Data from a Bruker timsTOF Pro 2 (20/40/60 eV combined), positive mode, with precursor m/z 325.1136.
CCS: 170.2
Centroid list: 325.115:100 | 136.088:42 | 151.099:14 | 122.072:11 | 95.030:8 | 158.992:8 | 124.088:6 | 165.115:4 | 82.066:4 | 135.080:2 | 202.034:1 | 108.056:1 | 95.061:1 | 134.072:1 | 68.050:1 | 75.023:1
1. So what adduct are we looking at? [M+H]+
2. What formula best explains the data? C14H17FN4O2S
3. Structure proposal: CN(Cc1nnc(C2CC2)n1C)S(=O)(=O)c1ccccc1F
